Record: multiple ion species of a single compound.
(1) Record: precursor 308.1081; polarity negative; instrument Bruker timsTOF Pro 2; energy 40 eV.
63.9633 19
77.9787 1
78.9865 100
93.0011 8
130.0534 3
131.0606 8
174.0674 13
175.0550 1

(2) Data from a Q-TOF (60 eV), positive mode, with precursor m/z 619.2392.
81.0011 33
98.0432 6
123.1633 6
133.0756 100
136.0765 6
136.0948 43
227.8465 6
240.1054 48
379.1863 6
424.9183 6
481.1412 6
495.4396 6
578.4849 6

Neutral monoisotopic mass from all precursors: 309.1154 from 308.1081 as [M-H]-, 309.1160 from 619.2392 as [2M+H]+.
1. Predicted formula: C14H19N3O3S
2. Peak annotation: from the [2M+H]+ precursor, 133.0756 C8H9N2+, 81.0011 CH5O2S+
3. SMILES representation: Cc1ccc(-c2noc(NC(C)CCS(C)(=O)=O)n2)cc1
